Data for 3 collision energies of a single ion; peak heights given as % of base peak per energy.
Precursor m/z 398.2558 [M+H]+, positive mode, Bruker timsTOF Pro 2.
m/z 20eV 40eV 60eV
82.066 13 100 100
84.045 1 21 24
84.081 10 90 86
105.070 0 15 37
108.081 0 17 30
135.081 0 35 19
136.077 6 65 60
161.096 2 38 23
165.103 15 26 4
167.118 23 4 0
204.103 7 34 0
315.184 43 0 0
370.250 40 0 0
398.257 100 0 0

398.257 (C22H32N5O2+) dominates at low energy and 82.066 (C5H8N+) at high energy.
Question: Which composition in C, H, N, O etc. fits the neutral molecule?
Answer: C22H31N5O2
Question: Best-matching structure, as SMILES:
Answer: Cc1ccc(OC2CCN(C(=O)c3nnn(C4CCNCC4)c3C)CC2)cc1C
